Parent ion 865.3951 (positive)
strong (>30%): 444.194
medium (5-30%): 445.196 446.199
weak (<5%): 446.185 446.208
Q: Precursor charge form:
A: [2M+Na]+
Q: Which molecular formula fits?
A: C21H31N3O4S
Q: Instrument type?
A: Bruker timsTOF Pro 2
Q: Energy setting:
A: 20 eV
Q: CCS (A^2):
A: 280.1
